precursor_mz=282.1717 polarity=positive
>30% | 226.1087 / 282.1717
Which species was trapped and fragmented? [M+H]+. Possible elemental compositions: C13H28FNS2 (-1.1 ppm), C16H19N5 (+1.3 ppm), C12H24FNO5 (+2.0 ppm), C8H23N7O2S (+3.7 ppm); 5 CHNOPSFCl formulas within 5 ppm. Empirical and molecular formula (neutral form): C16H19N5. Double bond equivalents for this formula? 10. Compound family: Pyrazoles. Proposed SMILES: Cc1ccc(-c2nn(C(C)(C)C)c3ncnc(N)c23)cc1. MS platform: Orbitrap ID-X. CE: NCE 20%.
